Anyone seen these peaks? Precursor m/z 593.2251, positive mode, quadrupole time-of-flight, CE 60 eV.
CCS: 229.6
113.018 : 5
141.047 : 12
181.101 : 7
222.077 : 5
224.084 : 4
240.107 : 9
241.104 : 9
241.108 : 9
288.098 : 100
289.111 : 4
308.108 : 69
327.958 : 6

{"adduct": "[2M+Na]+", "neutral_mass": "285.1176", "formula": "C14H17F2NO3", "precursor_ion": "C28H34F4N2NaO6+", "fragments": "224.084 C13H12FNNa+", "smiles": "O=C(Cc1ccc(OC(F)F)cc1)NCC1(O)CCC1"}
